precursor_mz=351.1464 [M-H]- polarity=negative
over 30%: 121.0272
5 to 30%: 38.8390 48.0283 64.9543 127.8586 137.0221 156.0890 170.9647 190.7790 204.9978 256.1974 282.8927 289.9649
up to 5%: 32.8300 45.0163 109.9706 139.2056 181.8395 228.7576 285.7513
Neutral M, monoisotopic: 352.1535. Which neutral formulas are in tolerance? C19H20N4O3 (+0.4 ppm), C15H24F3N2O2P (+2.6 ppm), C13H21N8O2P (+3.3 ppm), C14H20F4N4O2 (+4.1 ppm), C18H24O7 (+4.2 ppm); 59 CHNOPSFCl formulas within 10 ppm. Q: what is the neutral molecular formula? C19H20N4O3. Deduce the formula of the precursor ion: C19H19N4O3-. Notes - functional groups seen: amide, methoxy, benzene ring. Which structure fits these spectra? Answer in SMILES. COc1ccc(OC)c(CC(=O)Nc2cccc(-c3nncn3C)c2)c1. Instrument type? Bruker timsTOF Pro 2. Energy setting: 40 eV. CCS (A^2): 195.9.
